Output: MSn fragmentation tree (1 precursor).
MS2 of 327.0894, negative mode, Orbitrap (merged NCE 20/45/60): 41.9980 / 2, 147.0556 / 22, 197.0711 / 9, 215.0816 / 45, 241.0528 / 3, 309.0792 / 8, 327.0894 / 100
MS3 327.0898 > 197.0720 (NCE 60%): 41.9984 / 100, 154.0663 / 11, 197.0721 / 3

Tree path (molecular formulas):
C18H16ClN2O2- -(C6H7ClO)-> C12H9N2O-
Which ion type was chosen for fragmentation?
[M-H]-
Formula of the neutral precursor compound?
C18H17ClN2O2
What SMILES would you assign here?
Cc1c(NC(=O)c2cccc(Cl)c2)cccc1NC(=O)C1CC1
Molecule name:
3-chloro-N-{3-[(cyclopropylcarbonyl)amino]-2-methylphenyl}benzamide
